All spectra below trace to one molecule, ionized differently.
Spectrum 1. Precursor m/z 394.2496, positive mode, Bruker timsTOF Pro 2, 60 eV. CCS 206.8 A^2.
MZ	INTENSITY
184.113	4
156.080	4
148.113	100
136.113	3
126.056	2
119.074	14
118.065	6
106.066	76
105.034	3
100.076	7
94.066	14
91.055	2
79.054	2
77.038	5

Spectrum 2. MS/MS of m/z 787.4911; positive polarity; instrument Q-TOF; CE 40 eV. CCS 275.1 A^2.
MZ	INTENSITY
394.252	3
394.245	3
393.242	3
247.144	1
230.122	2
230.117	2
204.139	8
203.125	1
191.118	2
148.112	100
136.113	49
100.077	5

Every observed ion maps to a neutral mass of 393.2423 from 394.2496 as [M+H]+; 393.2419 from 787.4911 as [2M+H]+.
From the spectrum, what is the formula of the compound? C24H31N3O2
Label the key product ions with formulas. from the [2M+H]+ precursor, 204.139 C13H18NO+, 148.112 C10H14N+, 136.113 C9H14N+, 100.077 C5H10NO+
Best-matching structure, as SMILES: CCCNc1ccc(CNC(=O)N2CCCC3OC(c4ccccc4)CC32)cc1
